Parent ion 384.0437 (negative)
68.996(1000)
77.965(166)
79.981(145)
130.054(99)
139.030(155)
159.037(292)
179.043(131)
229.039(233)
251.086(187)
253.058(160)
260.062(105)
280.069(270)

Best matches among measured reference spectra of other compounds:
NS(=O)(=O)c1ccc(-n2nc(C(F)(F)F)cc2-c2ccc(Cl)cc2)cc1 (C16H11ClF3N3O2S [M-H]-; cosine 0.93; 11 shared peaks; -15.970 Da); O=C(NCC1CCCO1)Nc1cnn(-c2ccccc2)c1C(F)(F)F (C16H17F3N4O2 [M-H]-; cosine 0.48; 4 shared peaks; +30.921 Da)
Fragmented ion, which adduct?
[M-H]-
Neutral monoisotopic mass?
385.0508
Formula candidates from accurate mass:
C16H11F4N3O2S (+0.4 ppm), C9H15ClF3N3O8 (+2.6 ppm), C13H13ClFN7O2S (-3.7 ppm), C12H20Cl2F3NO3S (+4.3 ppm), C11H22Cl2FNO6S (-5.0 ppm); 94 CHNOPSFCl formulas within 5 ppm
Anyone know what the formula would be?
C16H11F4N3O2S
Assigned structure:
NS(=O)(=O)c1ccc(-n2nc(C(F)(F)F)cc2-c2ccc(F)cc2)cc1
What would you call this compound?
Mavacoxib
Instrument:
Orbitrap ID-X
Which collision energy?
NCE 60%
